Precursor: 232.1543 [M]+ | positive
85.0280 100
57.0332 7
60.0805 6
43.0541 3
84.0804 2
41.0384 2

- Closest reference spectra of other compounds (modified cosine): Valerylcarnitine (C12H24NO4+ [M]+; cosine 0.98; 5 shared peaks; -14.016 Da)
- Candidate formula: C11H22NO4+
- Peak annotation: 85.0280 C4H5O2+, 60.0805 C3H10N+, 57.0332 C3H5O+
- Which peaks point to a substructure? 85.0280 = acylcarnitine marker, 60.0805 = protonated trimethylamine
- What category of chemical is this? Fatty acid esters
- Which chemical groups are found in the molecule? carboxylic acid, ester, quaternary ammonium
- Compound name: O-Butanoylcarnitine
- Any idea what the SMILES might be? C(CC(=O)O)(C[N+](C)(C)C)OC(=O)CCC
- What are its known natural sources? Homo sapiens, Caenorhabditis elegans
- MS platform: Orbitrap ID-X
- CE: NCE 60%
